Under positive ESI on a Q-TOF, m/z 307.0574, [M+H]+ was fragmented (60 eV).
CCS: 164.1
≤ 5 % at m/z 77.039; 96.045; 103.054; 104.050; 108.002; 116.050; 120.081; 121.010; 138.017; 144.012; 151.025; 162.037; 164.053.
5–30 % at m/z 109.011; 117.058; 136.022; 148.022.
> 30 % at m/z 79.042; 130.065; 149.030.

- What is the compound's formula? C14H14N2O2S2
- Identity: 2-methyl-4-(pyridine-3-sulfonyl)-3,4-dihydro-2H-1,4-benzothiazine
- Annotation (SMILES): CC1CN(S(=O)(=O)c2cccnc2)c2ccccc2S1
